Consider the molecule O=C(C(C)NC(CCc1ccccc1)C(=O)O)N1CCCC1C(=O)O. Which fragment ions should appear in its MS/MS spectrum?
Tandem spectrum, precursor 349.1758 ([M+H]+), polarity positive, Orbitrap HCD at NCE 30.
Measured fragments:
44.0495 31 C2H6N+
102.0549 181 C4H8NO2+
116.0705 125 C5H10NO2+
117.0699 74 C9H9+
134.0964 58 C9H12N+
160.1121 204 C11H14N+
178.1229 24 C11H16NO+
206.1177 999 C12H16NO2+
303.1705 117 C17H23N2O3+
